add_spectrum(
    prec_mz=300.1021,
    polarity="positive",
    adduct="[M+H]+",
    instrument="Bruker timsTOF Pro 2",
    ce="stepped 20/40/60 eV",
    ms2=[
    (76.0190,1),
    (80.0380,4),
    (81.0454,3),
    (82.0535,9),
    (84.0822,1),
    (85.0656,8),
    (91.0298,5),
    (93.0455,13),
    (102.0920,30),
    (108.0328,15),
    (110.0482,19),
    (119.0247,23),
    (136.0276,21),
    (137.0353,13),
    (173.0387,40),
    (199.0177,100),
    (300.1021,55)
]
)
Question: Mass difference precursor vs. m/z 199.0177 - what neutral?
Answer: C5H11NO
Question: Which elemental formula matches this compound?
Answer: C12H17N3O4S
Question: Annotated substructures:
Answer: urea, pyridine
Question: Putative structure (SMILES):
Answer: CS(=O)(=O)c1ccc(NC(=O)NCC2CCCO2)cn1
